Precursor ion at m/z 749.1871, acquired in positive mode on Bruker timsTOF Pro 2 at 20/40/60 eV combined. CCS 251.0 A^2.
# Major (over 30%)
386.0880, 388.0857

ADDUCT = [2M+Na]+
FORMULA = C17H18ClN3O4
